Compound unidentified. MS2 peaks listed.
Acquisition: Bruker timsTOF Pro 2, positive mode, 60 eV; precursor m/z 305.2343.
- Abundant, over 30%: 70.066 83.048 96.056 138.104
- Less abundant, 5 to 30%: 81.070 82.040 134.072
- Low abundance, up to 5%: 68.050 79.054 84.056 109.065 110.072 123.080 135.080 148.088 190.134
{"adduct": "[M+H]+", "precursor_ion": "C17H29N4O+", "formula": "C17H28N4O", "rdbe": "6", "groups": "amide; pyrrolidine", "smiles": "CC(C)CCC(=O)N1CCCC1c1nnc2n1CCCCC2"}
